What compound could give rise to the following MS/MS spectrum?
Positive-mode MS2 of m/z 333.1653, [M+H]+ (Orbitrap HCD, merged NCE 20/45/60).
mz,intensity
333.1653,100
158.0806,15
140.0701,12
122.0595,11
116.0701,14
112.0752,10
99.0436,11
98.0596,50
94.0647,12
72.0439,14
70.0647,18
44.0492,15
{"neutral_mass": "332.1584", "precursor_ion": "C14H25N2O7+", "fragments": "98.0596 C5H8NO+, 70.0647 C4H8N+, 44.0492 C2H6N+", "formula": "C14H24N2O7", "rdbe": "4", "class": "Dioxanes / 1,4-dioxanes", "name": "Spectinomycin", "smiles": "C1C(=O)C2(O)OC3C(NC)C(O)C(NC)C(O)C3OC2OC1C"}
